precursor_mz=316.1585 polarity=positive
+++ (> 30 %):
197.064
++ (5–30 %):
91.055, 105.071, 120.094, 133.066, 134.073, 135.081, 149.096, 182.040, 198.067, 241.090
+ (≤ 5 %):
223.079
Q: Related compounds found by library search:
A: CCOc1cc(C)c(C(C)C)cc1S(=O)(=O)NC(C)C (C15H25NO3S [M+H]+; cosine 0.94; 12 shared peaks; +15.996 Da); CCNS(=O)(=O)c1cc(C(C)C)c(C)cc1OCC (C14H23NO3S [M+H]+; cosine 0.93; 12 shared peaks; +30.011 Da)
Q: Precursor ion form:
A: [M+H]+
Q: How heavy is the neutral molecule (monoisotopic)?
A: 315.1504
Q: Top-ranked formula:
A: C15H25NO4S
Q: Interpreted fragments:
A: 197.064 C10H13O2S+, 182.040 C9H10O2S+, 105.071 C8H9+
Q: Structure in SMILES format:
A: CCOc1cc(C)c(C(C)C)cc1S(=O)(=O)NCC(C)O
Q: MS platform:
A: Bruker timsTOF Pro 2
Q: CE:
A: stepped 20/40/60 eV
Q: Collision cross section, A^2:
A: 176.8
